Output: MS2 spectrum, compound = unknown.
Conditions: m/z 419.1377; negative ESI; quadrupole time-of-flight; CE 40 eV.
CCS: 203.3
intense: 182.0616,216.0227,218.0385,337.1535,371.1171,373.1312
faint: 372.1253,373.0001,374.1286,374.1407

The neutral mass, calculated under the [M+HCOO]- assumption, is 419.1377 - 44.9982 = 374.1395 Da.
104 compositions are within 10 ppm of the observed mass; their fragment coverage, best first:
C19H23N2O4P -0.1 ppm, 99%
C11H19FN10O2S -0.6 ppm, 99%
C20H23ClN2O3 -0.6 ppm, 99%
C10H26N6O5S2 -3.0 ppm, 99%
C21H18F4N2 -3.0 ppm, 99%
NOTE: C20H23ClN2O3 and C21H18F4N2 tie on coverage -> reporting C20H23ClN2O3 (-0.6 ppm, RDBE 10)
Explained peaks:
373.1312 C20H22ClN2O3-, loss of formic acid from the adduct (CH2O2)
337.1535 C20H21N2O3-, loss of CH3ClO2
218.0385 C12H9ClNO-, loss of C9H15NO4
216.0227 C12H7ClNO-, loss of C9H17NO4
182.0616 C12H8NO-, loss of C9H16ClNO4
Give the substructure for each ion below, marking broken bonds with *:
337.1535 *c1ccccc1Cn1cc(C(=O)NC2CCOC(C)(C)C2)ccc1=O
218.0385 *c1ccc(=O)n(Cc2ccccc2Cl)c1
216.0227 *c1ccc(=O)n(Cc2ccccc2Cl)c1
182.0616 *c1ccc(=O)n(Cc2ccccc2*)c1
Structure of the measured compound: 1-[(2-chlorophenyl)methyl]-N-(2,2-dimethyloxan-4-yl)-6-oxo-1,6-dihydropyridine-3-carboxamide, C20H23ClN2O3, CC1(C)CC(NC(=O)c2ccc(=O)n(Cc3ccccc3Cl)c2)CCO1.
Be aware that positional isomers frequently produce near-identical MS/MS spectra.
